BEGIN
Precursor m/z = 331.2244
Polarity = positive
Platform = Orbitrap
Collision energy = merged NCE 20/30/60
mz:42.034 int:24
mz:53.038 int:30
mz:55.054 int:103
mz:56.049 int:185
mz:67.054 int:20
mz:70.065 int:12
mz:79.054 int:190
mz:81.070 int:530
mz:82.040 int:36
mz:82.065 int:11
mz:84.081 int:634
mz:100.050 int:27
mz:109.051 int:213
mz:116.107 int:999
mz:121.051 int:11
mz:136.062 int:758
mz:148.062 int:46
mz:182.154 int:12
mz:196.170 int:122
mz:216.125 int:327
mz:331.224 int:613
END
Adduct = [M+H]+
Formula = C17H26N6O
Smiles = COC1CCN(C2(CNc3cncc4ncnn34)CCCC2)CC1
